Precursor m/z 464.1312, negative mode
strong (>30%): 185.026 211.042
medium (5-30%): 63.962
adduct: [M-H]-
formula: C21H27N3O5S2
smiles: CCOc1ccc(S(=O)(=O)C2CS(=O)(=O)CC2N2CCN(c3ccccn3)CC2)cc1
instrument: Orbitrap ID-X
collision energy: NCE 30%
